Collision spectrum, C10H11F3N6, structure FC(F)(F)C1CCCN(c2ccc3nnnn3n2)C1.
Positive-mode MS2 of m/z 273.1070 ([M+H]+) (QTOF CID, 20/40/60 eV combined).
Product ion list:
tall (> 30 %) at m/z 190.085, 273.107 [C10H12F3N6+].
medium (5–30 %) at m/z 97.045 [C6H6F+], 152.069 [C6H9F3N+], 217.095.
short (≤ 5 %) at m/z 77.020 [C3H3F2+], 91.036 [C4H5F2+], 103.036 [C5H5F2+], 117.052 [C6H7F2+].
Collision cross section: 153.9
